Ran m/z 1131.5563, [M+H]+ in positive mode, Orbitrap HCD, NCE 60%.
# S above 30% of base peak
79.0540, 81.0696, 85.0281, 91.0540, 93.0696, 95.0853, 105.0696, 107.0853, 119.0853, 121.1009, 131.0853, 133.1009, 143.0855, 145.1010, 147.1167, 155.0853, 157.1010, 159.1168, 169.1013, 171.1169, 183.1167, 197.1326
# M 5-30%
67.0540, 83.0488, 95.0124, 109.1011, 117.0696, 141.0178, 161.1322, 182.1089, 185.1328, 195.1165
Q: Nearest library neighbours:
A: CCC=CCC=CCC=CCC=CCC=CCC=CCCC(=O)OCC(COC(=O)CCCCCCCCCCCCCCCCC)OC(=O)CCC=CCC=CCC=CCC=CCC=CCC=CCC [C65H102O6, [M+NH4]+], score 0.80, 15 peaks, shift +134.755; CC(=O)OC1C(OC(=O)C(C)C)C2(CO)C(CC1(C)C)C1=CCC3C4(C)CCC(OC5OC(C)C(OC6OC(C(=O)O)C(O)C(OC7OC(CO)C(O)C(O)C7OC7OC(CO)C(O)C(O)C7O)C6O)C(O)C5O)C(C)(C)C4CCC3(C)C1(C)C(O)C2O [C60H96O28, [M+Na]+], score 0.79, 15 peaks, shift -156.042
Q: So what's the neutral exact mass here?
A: 1130.5509
Q: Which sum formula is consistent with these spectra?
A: C55H86O24
Q: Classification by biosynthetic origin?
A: Terpenoids / Triterpenoids / Oleanane triterpenoids
Q: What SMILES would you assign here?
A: CC=C(C)C(=O)OC1C(O)C2(COC(C)=O)C(O)CC3(C)C(=CCC4C5(C)CCC(OC6OC(C(=O)O)C(OC7OC(CO)C(O)C(O)C7O)C(O)C6OC6OC(CO)C(O)C(O)C6O)C(C)(CO)C5CCC43C)C2CC1(C)C
Q: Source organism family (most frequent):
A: Sapindaceae
